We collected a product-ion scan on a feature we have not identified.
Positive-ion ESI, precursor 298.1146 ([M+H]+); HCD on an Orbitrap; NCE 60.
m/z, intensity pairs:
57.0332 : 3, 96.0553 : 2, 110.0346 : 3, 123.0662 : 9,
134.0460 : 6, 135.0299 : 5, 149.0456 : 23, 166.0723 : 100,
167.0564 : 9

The [M+H]+ assignment implies a neutral mass of 298.1146 - 1.0073 = 297.1073 Da.
Even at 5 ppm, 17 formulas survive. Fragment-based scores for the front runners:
C11H15N5O5 0.0 ppm, 100%
C11H23NO4S2 +1.6 ppm, 88%
C12H19N5S2 -2.9 ppm, 91%
C12H11N9O -4.5 ppm, 94%
C12H16FN5OS +4.6 ppm, 94%
The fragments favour C11H15N5O5 (0.0 ppm; RDBE 7).
Key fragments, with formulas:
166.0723 C6H8N5O+, loss of an anhydropentose (C5H8O4)
149.0456 C6H5N4O+, loss of C5H11NO4
135.0299 C5H3N4O+, loss of C6H13NO4
134.0460 C5H4N5+, loss of C6H12O5
123.0662 C5H7N4+, loss of C6H9NO5
Bond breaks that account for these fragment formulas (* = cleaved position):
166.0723 *n1cnc2c(N)nc(OC)nc21
149.0456 *c1nc(OC)nc2c1ncn2*
134.0460 *c1nc(N)c2ncn(*)c2n1
The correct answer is Spongosine, C11H15N5O5, SMILES COc1nc(N)c2ncn(C3OC(CO)C(O)C3O)c2n1.
Identify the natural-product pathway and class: Carbohydrates / Nucleosides
Taxa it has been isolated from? Vibrio harveyi
